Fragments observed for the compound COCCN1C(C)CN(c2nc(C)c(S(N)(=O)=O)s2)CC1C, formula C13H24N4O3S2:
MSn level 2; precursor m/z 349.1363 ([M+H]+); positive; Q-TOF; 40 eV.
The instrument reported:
large (30-100%): 84.081 116.108 234.037 274.068 | medium (5-30%): 154.057 193.080 206.011 218.005 233.029 236.033 260.053 276.065
CCS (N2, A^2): 185.0
